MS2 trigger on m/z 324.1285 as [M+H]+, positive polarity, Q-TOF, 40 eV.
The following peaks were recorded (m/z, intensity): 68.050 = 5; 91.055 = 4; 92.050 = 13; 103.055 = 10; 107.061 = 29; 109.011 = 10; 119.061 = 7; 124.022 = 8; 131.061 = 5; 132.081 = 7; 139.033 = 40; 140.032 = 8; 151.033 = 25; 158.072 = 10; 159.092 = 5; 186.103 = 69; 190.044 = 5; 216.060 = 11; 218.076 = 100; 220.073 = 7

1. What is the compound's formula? C17H17N5S
2. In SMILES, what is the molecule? CC(Sc1nc(C2CC2)n(-c2ccccc2)n1)c1ncccn1
